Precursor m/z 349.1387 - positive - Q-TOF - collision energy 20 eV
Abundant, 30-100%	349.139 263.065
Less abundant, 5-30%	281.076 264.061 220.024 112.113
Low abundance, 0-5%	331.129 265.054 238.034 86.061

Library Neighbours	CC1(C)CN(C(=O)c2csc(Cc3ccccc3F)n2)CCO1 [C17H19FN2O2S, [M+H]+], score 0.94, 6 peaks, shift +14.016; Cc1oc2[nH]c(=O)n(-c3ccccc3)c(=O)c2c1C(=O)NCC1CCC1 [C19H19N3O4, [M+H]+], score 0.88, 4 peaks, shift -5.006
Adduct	[M+H]+
Formula	C18H21FN2O2S
Smiles	CC1N(C(=O)c2csc(Cc3cccc(F)c3)n2)CCOC1(C)C
